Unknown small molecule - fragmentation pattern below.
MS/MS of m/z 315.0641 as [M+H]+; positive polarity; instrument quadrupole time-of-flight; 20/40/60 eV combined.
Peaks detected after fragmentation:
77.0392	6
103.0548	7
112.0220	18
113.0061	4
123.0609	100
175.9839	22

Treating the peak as [M+H]+ leaves a neutral of 315.0641 - 1.0073 = 314.0568 Da.
Accurate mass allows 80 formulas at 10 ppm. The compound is C13H15FN2O2S2 (+2.9 ppm, 7 rings plus double bonds).
Fragment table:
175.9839 C5H6NO2S2+, loss of C8H10FN
123.0609 C8H8F+, loss of C5H8N2O2S2
112.0220 C5H6NS+, loss of C8H10FNO2S
Substructures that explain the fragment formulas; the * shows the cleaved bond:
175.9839 *Cc1ccc(S(N)(=O)=O)s1
123.0609 *Cc1ccc(F)c(C)c1
112.0220 *NCc1ccc(*)s1
Conclusion: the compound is Cc1cc(CNCc2ccc(S(N)(=O)=O)s2)ccc1F, formula C13H15FN2O2S2.
